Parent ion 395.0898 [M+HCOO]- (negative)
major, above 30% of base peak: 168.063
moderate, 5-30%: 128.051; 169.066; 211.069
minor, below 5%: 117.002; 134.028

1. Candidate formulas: C14H17F3N2O3S (+1.1 ppm), C13H16F2N2O7 (-2.7 ppm), C11H13F3N6O4 (-9.8 ppm); 115 CHNOPSFCl formulas within 10 ppm
2. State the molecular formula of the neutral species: C14H17F3N2O3S
3. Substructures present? sulfone; urea; benzene ring; trifluoromethyl
4. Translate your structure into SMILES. O=C(NC1CCS(=O)(=O)C1)NC(Cc1ccccc1)C(F)(F)F
5. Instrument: Bruker timsTOF Pro 2
6. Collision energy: 40 eV
7. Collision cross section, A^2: 179.8
